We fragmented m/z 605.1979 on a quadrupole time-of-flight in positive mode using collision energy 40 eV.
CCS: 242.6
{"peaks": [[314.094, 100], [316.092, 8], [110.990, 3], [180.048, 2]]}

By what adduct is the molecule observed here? [2M+Na]+
Monoisotopic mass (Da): 291.1041
Top-ranked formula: C14H17N3O2S
Proposed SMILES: CC(C)c1nc(C2CCCN2C(=O)c2ccsc2)no1
Name: 5-(propan-2-yl)-3-[1-(thiophene-3-carbonyl)pyrrolidin-2-yl]-1,2,4-oxadiazole
